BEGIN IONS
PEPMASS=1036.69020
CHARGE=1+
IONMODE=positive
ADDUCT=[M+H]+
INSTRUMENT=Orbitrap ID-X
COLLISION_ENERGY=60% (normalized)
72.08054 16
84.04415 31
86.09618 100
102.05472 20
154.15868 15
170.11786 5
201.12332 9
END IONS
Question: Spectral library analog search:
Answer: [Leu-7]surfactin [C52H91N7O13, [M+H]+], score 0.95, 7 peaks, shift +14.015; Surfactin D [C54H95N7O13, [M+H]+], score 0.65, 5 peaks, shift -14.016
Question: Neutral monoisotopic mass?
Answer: 1035.6831
Question: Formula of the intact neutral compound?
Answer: C53H93N7O13
Question: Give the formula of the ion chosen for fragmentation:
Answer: C53H94N7O13+
Question: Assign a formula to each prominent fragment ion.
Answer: 86.09618 C5H12N+, 72.08054 C4H10N+
Question: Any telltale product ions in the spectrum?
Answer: 86.09618 = leucine/isoleucine immonium; 72.08054 = valine immonium
Question: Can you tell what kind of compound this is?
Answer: Organic acids and derivatives > Peptidomimetics > Depsipeptides
Question: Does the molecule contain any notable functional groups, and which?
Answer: carboxylic acid, lactone, lactam, long alkyl chain
Question: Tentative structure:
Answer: C(C)(C)CCCCCCCCCC1CC(=O)NC(CCC(=O)O)C(=O)NC(CC(C)C)C(=O)NC(CC(C)C)C(=O)NC(C(C)C)C(=O)NC(CC(=O)O)C(=O)NC(CC(C)C)C(=O)NC(CC(C)C)C(=O)O1
Question: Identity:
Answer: Surfactin
Question: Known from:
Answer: Bacillus subtilis, Bacillus mojavensis, Bacillus thuringiensis
